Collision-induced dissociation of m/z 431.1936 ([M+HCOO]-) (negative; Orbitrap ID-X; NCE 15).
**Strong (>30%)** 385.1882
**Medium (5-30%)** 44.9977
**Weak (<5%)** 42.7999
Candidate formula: C20H26N4O4. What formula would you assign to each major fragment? 385.1882 C20H25N4O4-. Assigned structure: CCOc1ccccc1C(=O)N1CCCC1C(=O)Nc1cnn(CCOC)c1.
